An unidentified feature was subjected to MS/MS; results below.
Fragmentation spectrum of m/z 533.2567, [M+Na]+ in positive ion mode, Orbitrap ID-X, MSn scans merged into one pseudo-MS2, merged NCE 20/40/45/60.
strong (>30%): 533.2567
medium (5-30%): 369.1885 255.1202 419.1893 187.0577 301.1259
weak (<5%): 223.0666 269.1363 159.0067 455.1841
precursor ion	C23H42NaO12+
formula	C23H42O12
class	Depsipeptides
smiles	CCC(C)C(O)C(=O)OC(C(=O)OC(C(=O)OCC(O)C(O)C(O)C(O)CO)C(C)CC)C(C)C
